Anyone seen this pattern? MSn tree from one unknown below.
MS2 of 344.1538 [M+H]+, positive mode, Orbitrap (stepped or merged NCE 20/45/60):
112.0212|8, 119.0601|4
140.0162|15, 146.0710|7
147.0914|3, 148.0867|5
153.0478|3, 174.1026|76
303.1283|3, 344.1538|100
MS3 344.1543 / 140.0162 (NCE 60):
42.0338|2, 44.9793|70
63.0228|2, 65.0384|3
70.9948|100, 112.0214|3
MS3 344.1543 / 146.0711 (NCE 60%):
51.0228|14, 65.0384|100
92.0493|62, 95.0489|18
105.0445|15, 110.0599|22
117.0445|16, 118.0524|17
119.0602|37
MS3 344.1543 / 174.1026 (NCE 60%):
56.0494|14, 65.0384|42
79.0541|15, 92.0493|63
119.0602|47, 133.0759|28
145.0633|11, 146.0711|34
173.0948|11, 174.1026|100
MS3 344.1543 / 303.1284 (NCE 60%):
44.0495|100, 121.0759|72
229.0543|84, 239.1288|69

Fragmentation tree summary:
C17H22N5OS+, minus C11H16N4 gives C6H6NOS+
C17H22N5OS+, minus C9H14N2OS gives C8H8N3+
C17H22N5OS+, minus C7H10N2OS gives C10H12N3+
C17H22N5OS+, minus C2H3N gives C15H19N4OS+
1. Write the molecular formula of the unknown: C17H21N5OS
2. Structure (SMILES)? Cc1nc(C)c(C(=O)N(C)C2CN(c3cc4c(nn3)CCC4)C2)s1
3. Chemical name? N-(1-{5H,6H,7H-cyclopenta[c]pyridazin-3-yl}azetidin-3-yl)-N,2,4-trimethyl-1,3-thiazole-5-carboxamide
